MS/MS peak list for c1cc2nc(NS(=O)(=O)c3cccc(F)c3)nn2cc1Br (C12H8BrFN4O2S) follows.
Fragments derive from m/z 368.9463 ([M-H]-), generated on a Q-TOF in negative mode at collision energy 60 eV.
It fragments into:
- HIGH: 95.031 [C6H4F-]
- MID: 75.024 [C6H3-] 78.920 [Br-] 111.025 158.992 [C6H4FO2S-]
- LOW: 198.997 210.964
CCS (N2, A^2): 172.0
